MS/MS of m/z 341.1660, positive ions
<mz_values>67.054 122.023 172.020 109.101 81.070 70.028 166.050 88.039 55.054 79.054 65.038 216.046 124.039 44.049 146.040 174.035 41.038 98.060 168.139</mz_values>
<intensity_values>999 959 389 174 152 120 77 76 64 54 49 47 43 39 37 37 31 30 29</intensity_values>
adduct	[M+H]+
formula	C17H22F2N2O3
smiles	O=C(c1ccc(OC(F)F)nc1)N1CCOC2(CCCCCC2)C1
instrument	Orbitrap ID-X
collision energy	NCE 60
